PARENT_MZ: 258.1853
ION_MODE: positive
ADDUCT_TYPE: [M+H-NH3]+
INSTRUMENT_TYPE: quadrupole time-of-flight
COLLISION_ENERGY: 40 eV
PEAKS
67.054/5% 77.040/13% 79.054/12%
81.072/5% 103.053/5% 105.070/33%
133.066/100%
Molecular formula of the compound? C17H26N2O
SMILES: CCc1ccccc1C(=O)NCC1CCC(CN)CC1
